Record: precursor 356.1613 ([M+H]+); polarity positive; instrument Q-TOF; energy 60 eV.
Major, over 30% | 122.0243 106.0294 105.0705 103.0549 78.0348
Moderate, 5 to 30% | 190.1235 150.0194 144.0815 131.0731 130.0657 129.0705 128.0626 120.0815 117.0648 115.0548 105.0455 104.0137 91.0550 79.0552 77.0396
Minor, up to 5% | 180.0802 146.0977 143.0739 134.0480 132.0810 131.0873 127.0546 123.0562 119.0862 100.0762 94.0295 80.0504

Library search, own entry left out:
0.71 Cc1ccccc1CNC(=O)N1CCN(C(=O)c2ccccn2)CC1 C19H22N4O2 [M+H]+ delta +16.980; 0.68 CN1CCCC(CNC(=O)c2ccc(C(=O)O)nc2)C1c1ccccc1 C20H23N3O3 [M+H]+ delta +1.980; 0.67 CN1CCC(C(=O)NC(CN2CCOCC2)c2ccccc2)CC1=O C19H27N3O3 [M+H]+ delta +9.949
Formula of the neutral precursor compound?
C19H21N3O4
MS2 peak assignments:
122.0243 C6H4NO2+; 106.0294 C6H4NO+; 78.0348 C5H4N+
Structure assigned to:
5-{[2-(morpholin-4-yl)-1-phenylethyl]carbamoyl}pyridine-2-carboxylic acid
Structure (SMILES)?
c1ccccc1C(CN1CCOCC1)NC(=O)c1ccc(C(=O)O)nc1
